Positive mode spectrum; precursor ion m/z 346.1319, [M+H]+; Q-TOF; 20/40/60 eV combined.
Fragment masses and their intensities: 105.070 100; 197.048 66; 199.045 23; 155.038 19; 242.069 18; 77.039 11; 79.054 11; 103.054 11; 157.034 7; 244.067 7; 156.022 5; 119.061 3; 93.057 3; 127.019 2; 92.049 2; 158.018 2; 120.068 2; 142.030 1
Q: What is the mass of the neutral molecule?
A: 345.1244
Q: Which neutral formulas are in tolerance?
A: C18H20ClN3O2 (+0.6 ppm), C15H24Cl2F3N (+2.4 ppm), C15H24ClN3O2S (-9.1 ppm); 65 CHNOPSFCl formulas within 10 ppm
Q: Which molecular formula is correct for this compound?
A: C18H20ClN3O2
Q: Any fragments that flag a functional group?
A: 77.039 = phenyl
Q: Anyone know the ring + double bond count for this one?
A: 10
Q: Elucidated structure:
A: CC(=O)Nc1ccc(NCC(=O)NC(C)c2ccccc2)c(Cl)c1
